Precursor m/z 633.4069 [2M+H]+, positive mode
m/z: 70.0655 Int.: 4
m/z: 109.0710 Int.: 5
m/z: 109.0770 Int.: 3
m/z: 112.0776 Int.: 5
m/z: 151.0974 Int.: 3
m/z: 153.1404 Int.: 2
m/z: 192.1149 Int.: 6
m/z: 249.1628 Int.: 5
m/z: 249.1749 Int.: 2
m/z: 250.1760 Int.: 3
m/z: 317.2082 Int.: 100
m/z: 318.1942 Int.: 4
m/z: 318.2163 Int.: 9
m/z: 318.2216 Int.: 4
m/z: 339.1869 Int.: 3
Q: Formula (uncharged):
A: C16H24N6O
Q: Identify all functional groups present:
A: amide, secondary amine, pyrrolidine, pyrazole
Q: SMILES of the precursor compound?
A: Cc1c(C2CNCC2C(=O)N(C)CCn2cccn2)cnn1C
Q: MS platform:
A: Bruker timsTOF Pro 2
Q: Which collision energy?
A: 20/40/60 eV combined
